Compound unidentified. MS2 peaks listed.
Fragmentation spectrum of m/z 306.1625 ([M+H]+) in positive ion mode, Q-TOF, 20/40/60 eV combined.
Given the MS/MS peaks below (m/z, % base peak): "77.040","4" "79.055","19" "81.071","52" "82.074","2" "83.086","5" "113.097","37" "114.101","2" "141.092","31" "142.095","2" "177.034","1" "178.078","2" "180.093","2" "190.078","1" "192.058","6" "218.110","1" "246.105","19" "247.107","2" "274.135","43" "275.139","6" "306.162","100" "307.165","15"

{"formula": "C16H20FN3O2", "smiles": "C1CCC1(CCOC)C(=O)Nc1nc2cc(F)ccc2n1C"}
